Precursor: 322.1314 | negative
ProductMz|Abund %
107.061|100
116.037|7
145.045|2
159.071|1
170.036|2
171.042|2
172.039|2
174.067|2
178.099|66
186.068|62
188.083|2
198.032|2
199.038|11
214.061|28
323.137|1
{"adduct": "[M-H]-", "formula": "C17H17N5O2", "fragments": "214.061 C11H8N3O2-; 199.038 C10H5N3O2-; 186.068 C10H8N3O-; 178.099 C9H12N3O-; 116.037 C7H4N2-; 107.061 C6H7N2-", "smiles": "Cc1ccc(NC(=O)CN(C)C(=O)c2ccc3[nH]cnc3c2)nc1", "name": "2-[1-(1H-1,3-benzodiazol-5-yl)-N-methylformamido]-N-(5-methylpyridin-2-yl)acetamide", "instrument": "Bruker timsTOF Pro 2", "collision_energy": "40 eV", "ccs": "185.5"}
